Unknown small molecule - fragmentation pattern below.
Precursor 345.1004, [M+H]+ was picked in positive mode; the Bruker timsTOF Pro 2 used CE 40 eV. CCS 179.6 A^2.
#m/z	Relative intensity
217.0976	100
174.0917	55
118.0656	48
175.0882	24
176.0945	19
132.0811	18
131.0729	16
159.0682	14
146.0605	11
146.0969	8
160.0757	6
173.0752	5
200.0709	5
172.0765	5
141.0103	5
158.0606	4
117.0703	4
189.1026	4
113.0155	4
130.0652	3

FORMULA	C18H17ClN2O3
RDBE	11
SMILES	NC(=O)c1cccc2c1CCCN2C(=O)COc1ccccc1Cl
